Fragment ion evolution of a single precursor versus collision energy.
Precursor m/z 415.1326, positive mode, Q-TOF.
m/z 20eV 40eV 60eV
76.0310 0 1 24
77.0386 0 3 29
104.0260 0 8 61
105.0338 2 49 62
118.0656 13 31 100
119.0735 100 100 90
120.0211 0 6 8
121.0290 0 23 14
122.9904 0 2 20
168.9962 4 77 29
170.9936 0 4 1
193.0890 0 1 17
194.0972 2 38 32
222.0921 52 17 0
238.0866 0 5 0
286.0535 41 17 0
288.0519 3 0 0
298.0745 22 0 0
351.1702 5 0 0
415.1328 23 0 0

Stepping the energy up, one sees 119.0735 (C8H9N+) lose its lead to 118.0656 (C8H8N+).
Precursor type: [M+H]+
What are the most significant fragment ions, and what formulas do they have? 298.0745 C13H16NO5S+, 286.0535 C15H12NO3S+, 168.9962 C7H5O3S+, 122.9904 C6H3OS+, 121.0290 C7H5O2+, 119.0735 C8H9N+, 118.0656 C8H8N+, 105.0338 C7H5O+
Neutral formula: C21H22N2O5S
Tentative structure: O=C(OCC(=O)N1CCCC1)c1cccc(S(=O)(=O)N2CCc3ccccc32)c1
